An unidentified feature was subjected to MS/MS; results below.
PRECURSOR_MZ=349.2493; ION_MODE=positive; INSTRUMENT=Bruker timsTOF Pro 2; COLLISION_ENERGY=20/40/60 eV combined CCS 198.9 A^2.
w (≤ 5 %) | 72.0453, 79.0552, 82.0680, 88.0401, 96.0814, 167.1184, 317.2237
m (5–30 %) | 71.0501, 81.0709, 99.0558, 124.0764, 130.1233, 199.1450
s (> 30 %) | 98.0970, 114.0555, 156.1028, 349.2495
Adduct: [M+H]+
Formula: C20H32N2O3
Smiles: C(=O)(NCCOc1ccc(C(C)(C)C)cc1)N1CCC(OC)CC1C
Name: N-[2-(4-tert-butylphenoxy)ethyl]-4-methoxy-2-methylpiperidine-1-carboxamide
